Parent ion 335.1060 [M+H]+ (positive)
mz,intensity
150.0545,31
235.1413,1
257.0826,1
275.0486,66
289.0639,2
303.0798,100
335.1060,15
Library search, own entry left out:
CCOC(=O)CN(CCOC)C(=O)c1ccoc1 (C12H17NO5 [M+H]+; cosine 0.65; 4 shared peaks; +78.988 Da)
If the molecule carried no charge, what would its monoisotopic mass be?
334.0987
What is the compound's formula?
C16H18N2O4S
What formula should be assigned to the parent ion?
C16H19N2O4S+
Neutral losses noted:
CH4O (methanol) to 303.0798
Please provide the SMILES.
CCOc1ncccc1C(=O)Nc1sc(C)c(C)c1C(=O)OC
MS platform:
Orbitrap ID-X
CE:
15% (normalized)
